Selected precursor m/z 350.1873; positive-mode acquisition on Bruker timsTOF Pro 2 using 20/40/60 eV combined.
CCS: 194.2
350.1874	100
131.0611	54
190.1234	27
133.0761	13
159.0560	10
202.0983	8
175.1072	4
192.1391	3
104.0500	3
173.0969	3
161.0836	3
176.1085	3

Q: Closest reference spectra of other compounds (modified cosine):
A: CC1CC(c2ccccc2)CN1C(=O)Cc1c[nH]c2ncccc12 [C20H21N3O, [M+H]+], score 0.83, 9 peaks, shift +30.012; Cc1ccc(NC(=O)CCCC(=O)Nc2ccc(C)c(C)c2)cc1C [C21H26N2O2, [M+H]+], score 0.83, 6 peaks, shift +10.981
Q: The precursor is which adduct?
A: [M+H]+
Q: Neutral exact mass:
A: 349.1790
Q: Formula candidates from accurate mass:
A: C19H28NO3P (-1.9 ppm), C12H25FN7O2P (+2.5 ppm), C21H23N3O2 (+2.9 ppm), C16H23F4N3O (+6.6 ppm), C11H27N9S2 (-8.8 ppm); 38 CHNOPSFCl formulas within 10 ppm
Q: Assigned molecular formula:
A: C21H23N3O2
Q: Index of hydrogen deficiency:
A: 12
Q: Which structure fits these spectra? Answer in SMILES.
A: COc1ccc2c(c1)CC(C)N(C(=O)Cc1c[nH]c3ncccc13)C2C
